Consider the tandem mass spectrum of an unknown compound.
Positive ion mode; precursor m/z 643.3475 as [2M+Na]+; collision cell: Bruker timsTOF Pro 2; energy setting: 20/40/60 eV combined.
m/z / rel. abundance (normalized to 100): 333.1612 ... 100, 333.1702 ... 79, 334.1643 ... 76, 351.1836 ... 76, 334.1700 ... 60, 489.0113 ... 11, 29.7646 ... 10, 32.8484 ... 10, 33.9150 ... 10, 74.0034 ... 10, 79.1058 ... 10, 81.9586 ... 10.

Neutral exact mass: 310.1794
Which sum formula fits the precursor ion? C36H44N8NaO2+
What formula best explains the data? C18H22N4O
Determine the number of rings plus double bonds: 10
List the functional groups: amide; primary amine; benzene ring; pyrrolidine; pyrazole
Output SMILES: c1(-c2cccc(C(=O)N3CC(N)C4(CCC4)C3)c2)cnn(C)c1
